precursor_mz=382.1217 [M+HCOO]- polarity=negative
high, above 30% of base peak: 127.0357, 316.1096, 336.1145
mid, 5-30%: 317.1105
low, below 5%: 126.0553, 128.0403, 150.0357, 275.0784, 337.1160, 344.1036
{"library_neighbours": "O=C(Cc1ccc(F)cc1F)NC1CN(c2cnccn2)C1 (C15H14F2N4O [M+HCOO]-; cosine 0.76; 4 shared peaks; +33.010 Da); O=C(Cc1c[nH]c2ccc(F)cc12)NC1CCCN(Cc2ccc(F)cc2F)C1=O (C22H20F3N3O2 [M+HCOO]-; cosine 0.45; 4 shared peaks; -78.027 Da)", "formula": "C16H17F2N3O3", "precursor_ion": "C17H18F2N3O5-", "groups": "amide, benzene ring, aryl fluoride", "smiles": "Cc1noc(C2OCCC2CNC(=O)Cc2cccc(F)c2F)n1", "instrument": "Bruker timsTOF Pro 2", "collision_energy": "20 eV", "ccs": "197.2"}
